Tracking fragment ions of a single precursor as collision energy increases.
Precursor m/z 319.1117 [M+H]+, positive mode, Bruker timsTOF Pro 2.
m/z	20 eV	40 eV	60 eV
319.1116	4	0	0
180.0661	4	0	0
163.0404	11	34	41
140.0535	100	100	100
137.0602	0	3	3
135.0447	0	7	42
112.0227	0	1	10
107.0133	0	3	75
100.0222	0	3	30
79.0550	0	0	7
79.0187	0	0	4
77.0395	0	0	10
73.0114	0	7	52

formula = C16H18N2O3S
smiles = Cc1cnc(C(C)(C)NC(=O)c2ccc3c(c2)OCCO3)s1
